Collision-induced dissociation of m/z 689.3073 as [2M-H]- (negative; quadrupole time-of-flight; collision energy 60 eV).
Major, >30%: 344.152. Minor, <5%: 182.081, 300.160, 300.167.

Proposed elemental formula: C19H23NO5. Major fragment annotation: 344.152 C19H22NO5-; 300.160 C18H22NO3-. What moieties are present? carboxylic acid, amide, benzene ring. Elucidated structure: OC(=O)C12CCC(C(=O)NCc3ccc4c(c3)OCCCO4)(CC1)C2. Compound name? 4-{[(3,4-dihydro-2H-1,5-benzodioxepin-7-yl)methyl]carbamoyl}bicyclo[2.2.1]heptane-1-carboxylic acid.
